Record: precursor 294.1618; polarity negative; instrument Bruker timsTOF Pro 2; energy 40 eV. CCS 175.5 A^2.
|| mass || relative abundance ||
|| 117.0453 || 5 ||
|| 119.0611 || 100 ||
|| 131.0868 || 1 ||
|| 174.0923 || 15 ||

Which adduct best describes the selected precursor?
[M-H]-
Candidate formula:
C18H21N3O
Output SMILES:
Cc1ccc(C2CC2)c(C(=O)NC2CCCc3cn[nH]c32)c1
